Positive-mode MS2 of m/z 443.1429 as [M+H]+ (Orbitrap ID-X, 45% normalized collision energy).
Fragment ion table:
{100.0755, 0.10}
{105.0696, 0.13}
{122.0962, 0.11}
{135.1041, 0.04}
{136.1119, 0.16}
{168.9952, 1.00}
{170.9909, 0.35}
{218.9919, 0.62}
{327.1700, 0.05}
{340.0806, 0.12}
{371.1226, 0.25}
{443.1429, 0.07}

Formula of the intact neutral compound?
C20H24F2N2O5S
Fragment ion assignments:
218.9919 C8H5F2O3S+, 170.9909 C7H4FO2S+, 168.9952 C7H5O3S+
Elucidated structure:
c1(S(=O)(=O)C(F)F)ccccc1C(=O)N1C2CCC1CC1(C2)CN(C)C(=O)C(C)O1
